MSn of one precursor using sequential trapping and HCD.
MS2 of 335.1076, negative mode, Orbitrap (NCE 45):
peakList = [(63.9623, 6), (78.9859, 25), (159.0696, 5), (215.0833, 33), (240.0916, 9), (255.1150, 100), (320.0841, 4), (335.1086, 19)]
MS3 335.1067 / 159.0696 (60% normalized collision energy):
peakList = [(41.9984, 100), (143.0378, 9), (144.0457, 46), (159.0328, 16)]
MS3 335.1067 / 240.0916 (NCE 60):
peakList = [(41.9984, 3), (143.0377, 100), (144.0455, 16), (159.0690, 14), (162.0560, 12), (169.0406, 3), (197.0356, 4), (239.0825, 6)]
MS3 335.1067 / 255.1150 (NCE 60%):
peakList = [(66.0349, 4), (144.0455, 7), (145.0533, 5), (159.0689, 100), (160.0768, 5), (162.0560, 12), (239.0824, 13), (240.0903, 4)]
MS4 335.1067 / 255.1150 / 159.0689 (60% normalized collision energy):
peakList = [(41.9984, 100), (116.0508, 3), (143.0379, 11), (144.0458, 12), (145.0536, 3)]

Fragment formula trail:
C16H19N2O4S-, minus C6H10NO3S gives C10H9NO-
C16H19N2O4S-, minus C2H7O2S gives C14H12N2O2-
C16H19N2O4S-, minus CH4O2S gives C15H15N2O2-, minus C5H6NO gives C10H9NO-
adduct	[M-H]-
formula	C16H20N2O4S
smiles	CC1(C)C(=O)Nc2ccc(C(=O)N3CCC(S(C)(=O)=O)C3)cc21
name	5-(3-methanesulfonylpyrrolidine-1-carbonyl)-3,3-dimethyl-2,3-dihydro-1H-indol-2-one
